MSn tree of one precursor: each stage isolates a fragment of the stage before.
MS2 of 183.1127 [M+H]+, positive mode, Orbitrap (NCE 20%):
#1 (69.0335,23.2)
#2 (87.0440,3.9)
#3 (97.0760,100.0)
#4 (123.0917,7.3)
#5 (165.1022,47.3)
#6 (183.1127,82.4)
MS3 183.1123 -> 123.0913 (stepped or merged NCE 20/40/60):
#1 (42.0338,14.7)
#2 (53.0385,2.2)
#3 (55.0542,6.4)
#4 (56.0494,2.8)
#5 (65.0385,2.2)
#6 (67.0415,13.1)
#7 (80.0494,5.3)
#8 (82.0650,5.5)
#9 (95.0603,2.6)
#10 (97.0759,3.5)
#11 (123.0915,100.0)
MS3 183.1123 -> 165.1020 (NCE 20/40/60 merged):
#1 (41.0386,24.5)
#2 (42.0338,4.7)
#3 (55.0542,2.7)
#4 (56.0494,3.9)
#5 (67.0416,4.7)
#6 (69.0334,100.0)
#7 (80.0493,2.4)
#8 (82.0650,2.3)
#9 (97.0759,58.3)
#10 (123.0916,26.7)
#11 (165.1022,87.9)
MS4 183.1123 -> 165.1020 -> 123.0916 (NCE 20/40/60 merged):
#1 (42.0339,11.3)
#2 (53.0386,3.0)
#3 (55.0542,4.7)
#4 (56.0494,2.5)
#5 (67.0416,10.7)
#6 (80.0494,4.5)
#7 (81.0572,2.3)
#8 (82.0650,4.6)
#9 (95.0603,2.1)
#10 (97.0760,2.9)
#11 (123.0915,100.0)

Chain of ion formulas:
C9H15N2O2+ -(C2H4O2)-> C7H11N2+
C9H15N2O2+ -(H2O)-> C9H13N2O+ -(C2H2O)-> C7H11N2+
1. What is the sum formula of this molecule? C9H14N2O2
2. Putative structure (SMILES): Cc1cc(C)n(C(C)CC(=O)O)n1
